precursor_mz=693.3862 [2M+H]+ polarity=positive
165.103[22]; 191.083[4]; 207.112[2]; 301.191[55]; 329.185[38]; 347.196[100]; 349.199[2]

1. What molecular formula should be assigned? C19H26N2O4
2. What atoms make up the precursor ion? C38H53N4O8+
3. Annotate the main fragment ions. 347.196 C19H27N2O4+; 329.185 C19H25N2O3+; 301.191 C18H25N2O2+; 191.083 C10H11N2O2+; 165.103 C9H13N2O+
4. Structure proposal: CC(=O)N(C)c1ccc(NC(=O)CC2(C(=O)O)CCCCCC2)cc1
5. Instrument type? Bruker timsTOF Pro 2
6. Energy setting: stepped 20/40/60 eV
7. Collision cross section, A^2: 270.9
